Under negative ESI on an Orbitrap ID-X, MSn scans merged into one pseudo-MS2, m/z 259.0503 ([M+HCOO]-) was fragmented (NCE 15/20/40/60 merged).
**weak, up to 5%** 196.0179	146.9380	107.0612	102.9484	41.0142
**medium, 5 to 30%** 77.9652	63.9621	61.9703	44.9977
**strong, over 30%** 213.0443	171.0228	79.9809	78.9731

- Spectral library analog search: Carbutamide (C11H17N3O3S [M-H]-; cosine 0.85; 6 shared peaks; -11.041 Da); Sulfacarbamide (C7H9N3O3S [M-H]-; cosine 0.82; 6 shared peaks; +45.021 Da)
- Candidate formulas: C5H12FN2O4P (+1.1 ppm), C7H10N4O2S (-1.6 ppm), C15H6N2 (-4.7 ppm); 9 CHNOPSFCl formulas within 5 ppm
- Anyone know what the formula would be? C7H10N4O2S
- Formula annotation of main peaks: 213.0443 C7H9N4O2S-; 63.9621 O2S-; 41.0142 CHN2-
- How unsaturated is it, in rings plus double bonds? 5
- Which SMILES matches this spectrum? Nc1ccc(S(=O)(=O)N=C(N)N)cc1
- What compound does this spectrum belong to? sulfaguanidine
